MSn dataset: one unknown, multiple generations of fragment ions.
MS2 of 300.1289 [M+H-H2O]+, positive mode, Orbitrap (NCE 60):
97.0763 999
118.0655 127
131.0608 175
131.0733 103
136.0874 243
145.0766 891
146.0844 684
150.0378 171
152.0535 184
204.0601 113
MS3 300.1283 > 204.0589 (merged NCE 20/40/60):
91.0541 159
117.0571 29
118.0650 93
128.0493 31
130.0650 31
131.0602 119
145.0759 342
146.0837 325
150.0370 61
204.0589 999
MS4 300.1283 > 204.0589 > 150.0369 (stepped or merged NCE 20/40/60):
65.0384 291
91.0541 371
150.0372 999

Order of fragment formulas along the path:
C15H18N5S+ -(C5H8N2)-> C10H10N3S+ -(C2H2N2)-> C8H8NS+
FORMULA	C15H19N5OS
SMILES	Cc1cccc(NC(=S)NNC(=O)Cn2nc(C)cc2C)c1
NAME	2-[(3,5-dimethyl-1H-pyrazol-1-yl)acetyl]-N-(3-methylphenyl)hydrazinecarbothioamide
